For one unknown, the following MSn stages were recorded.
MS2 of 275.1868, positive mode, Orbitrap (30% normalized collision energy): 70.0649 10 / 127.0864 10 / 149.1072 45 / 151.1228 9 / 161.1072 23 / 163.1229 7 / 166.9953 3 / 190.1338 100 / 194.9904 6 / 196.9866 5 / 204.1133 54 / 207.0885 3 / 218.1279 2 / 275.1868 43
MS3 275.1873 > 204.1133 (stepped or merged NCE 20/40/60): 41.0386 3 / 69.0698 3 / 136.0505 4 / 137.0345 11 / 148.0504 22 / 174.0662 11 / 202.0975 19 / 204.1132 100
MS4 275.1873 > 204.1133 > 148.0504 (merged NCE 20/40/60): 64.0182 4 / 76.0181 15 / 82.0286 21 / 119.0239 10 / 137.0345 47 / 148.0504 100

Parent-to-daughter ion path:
C15H23N4O+ -(C4H9N)-> C11H14N3O+ -(C4H8)-> C7H6N3O+
{"adduct": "[M+H]+", "formula": "C15H22N4O", "smiles": "C=CCNC(=O)CN1CCc2ccnc(N(C)C)c2C1"}
